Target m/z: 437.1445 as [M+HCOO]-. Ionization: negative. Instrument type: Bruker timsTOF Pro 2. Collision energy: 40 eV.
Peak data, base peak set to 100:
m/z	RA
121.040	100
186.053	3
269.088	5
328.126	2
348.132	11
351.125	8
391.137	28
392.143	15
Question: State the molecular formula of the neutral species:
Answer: C19H19F3N4O2
Question: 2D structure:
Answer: NC(=O)c1ccc(C(=O)NC2CCN(Cc3ccc(C(F)(F)F)cc3)C2)nc1
Question: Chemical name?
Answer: N2-(1-{[4-(trifluoromethyl)phenyl]methyl}pyrrolidin-3-yl)pyridine-2,5-dicarboxamide
